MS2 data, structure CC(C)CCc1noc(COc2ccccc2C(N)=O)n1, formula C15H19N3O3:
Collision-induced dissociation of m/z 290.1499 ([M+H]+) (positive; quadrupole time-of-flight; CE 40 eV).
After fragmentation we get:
| m/z | Intensität |
| :-: | :-: |
| 77.039 | 9 |
| 81.057 | 3 |
| 83.061 | 7 |
| 92.026 | 3 |
| 93.034 | 5 |
| 96.081 | 5 |
| 102.034 | 19 |
| 104.050 | 18 |
| 105.034 | 5 |
| 107.049 | 3 |
| 113.108 | 3 |
| 120.021 | 11 |
| 120.045 | 3 |
| 121.029 | 100 |
| 125.108 | 17 |
| 130.041 | 6 |
| 132.045 | 28 |
| 150.056 | 3 |
| 151.039 | 4 |
| 160.040 | 6 |
CCS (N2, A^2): 166.6
